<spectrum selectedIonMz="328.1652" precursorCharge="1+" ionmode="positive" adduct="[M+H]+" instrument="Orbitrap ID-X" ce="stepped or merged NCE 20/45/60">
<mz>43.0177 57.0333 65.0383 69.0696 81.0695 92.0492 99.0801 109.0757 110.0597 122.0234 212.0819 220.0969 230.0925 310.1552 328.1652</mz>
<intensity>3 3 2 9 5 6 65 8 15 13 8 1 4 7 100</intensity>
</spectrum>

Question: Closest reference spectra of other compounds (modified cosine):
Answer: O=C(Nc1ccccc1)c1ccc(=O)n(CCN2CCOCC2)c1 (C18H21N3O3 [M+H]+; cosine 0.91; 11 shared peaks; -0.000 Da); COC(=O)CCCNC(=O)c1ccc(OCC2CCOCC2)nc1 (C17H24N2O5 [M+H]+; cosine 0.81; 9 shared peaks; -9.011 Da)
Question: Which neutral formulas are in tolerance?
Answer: C15H25ClF3NO (+0.8 ppm), C18H21N3O3 (-1.1 ppm), C9H23FN7O3P (-1.5 ppm), C13H22ClN7O (+1.5 ppm), C12H22N7O2P (+2.0 ppm); 18 CHNOPSFCl formulas within 5 ppm
Question: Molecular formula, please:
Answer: C18H21N3O3
Question: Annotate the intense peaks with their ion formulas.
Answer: 122.0234 C6H4NO2+, 110.0597 C6H8NO+, 99.0801 C6H11O+
Question: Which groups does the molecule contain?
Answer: amide, pyridine
Question: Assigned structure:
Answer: Cc1cccc(NC(=O)c2ccc(OCC3CCOCC3)nc2)n1
